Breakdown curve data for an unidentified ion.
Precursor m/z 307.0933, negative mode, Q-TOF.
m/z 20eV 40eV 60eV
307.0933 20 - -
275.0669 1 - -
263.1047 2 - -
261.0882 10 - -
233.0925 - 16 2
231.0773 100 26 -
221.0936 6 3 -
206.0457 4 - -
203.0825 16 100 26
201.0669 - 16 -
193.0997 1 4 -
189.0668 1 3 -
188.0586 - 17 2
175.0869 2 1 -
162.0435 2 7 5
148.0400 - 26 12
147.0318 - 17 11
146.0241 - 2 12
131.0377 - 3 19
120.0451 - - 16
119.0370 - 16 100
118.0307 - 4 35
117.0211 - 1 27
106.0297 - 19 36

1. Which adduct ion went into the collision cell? [M-H]-
2. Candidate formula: C14H16N2O6
3. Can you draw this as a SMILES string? COCCN(CC(=O)O)C(=O)c1ccc2c(c1)NC(=O)CO2
